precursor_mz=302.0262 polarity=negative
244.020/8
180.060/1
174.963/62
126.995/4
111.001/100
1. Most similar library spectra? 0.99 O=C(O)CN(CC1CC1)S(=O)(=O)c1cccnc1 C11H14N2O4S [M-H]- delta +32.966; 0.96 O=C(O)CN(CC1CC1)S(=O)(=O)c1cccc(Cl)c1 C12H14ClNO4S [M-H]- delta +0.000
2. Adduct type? [M-H]-
3. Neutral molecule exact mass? 303.0332
4. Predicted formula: C12H14ClNO4S
5. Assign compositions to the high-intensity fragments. 244.020 C10H11ClNO2S-, 174.963 C6H4ClO2S-, 111.001 C6H4Cl-
6. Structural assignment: O=C(O)CN(CC1CC1)S(=O)(=O)c1ccc(Cl)cc1
7. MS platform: Bruker timsTOF Pro 2
8. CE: 40 eV
9. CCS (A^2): 165.9
